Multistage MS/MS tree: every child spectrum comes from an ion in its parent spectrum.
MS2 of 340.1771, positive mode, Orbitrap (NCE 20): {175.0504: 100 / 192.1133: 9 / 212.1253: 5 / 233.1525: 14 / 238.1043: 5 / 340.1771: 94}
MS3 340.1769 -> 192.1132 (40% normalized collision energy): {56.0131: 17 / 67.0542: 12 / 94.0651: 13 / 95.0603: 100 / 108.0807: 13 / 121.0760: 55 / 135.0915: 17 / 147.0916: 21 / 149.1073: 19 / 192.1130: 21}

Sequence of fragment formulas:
C18H22N5O2+ -(C8H8N2O)-> C10H14N3O+
What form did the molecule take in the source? [M+H]+
Determine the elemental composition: C18H21N5O2
Output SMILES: Cn1cc(-c2ccc(C(=O)N3CCC(c4ccnn4C)CC3)o2)cn1
